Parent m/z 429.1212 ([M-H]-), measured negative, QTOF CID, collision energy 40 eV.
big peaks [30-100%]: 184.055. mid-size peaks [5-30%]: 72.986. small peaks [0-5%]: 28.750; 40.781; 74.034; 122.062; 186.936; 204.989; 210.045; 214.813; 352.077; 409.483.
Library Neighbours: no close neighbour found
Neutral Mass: 430.1286
Formula: C18H21F3N4O3S
Fragments: 184.055 C7H10N3OS-
Name: 1-{2-methoxy-1-[3-(trifluoromethyl)phenyl]ethyl}-3-[5-(oxan-4-yl)-1,3,4-thiadiazol-2-yl]urea
Smiles: COCC(NC(=O)Nc1nnc(C2CCOCC2)s1)c1cccc(C(F)(F)F)c1
